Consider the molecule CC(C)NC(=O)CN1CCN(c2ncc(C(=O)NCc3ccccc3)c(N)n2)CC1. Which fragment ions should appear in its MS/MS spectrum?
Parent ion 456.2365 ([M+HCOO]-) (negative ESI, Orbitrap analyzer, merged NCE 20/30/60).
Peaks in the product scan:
410.2300 / 100 C21H28N7O2- | 109.0513 / 50 | 135.0667 / 27 | 67.0296 / 10 C3H3N2- | 277.1775 / 10 C13H21N6O- | 141.1025 / 9 | 200.0814 / 9 C9H8N6-
